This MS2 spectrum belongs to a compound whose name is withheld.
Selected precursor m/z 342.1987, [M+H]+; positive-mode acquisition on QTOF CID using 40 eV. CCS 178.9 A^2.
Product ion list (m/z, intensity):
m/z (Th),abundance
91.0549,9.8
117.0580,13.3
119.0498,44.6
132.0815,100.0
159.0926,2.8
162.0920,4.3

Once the [M+H]+ adduct is accounted for, M = 342.1987 - 1.0073 = 341.1914 Da.
formula_candidates=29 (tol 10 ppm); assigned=C20H24FN3O; error=+3.2 ppm; rdbe=10
Subformula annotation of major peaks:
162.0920 C10H12NO+, loss of C10H13FN2
119.0498 C8H7O+, loss of C12H18FN3
Candidate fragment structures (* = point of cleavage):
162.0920 *Cc1cccc(C(=O)N(C)C)c1
119.0498 *Cc1cccc(C(*)=O)c1
Record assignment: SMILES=CN(C)C(=O)c1cccc(CN2CCC(F)(c3ccccn3)CC2)c1; formula=C20H24FN3O
